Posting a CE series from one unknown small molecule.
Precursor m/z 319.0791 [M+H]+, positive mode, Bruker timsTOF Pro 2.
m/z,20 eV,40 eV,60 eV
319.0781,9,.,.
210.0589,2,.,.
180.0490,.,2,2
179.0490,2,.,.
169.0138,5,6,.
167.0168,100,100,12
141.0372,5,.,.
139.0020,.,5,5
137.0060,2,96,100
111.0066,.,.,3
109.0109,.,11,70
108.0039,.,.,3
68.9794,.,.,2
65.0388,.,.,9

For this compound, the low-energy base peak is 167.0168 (C8H7O2S+) and the high-energy base peak is 137.0060 (C7H5OS+).
Product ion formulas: 167.0168 C8H7O2S+, 137.0060 C7H5OS+, 109.0109 C6H5S+. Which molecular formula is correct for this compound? C12H18N2O4S2. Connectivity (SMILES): CCS(=O)(=O)NCCNC(=O)c1cc2c(s1)CCOC2. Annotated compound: N-(2-ethanesulfonamidoethyl)-4H,6H,7H-thieno[3,2-c]pyran-2-carboxamide.
